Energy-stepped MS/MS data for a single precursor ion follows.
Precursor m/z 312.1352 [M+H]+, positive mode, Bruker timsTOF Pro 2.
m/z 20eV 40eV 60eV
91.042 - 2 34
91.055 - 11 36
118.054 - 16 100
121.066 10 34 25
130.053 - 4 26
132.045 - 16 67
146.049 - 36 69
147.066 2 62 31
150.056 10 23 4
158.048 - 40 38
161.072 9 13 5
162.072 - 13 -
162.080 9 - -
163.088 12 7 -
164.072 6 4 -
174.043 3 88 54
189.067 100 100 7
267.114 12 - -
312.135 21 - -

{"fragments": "189.067 C10H9N2O2+, 174.043 C9H6N2O2+, 163.088 C9H11N2O+, 161.072 C9H9N2O+, 158.048 C9H6N2O+, 146.049 C8H6N2O+, 130.053 C8H6N2+, 121.066 C8H9O+", "formula": "C17H17N3O3", "smiles": "COc1cccc(Cc2noc(-c3noc4c3CCCC4)n2)c1"}
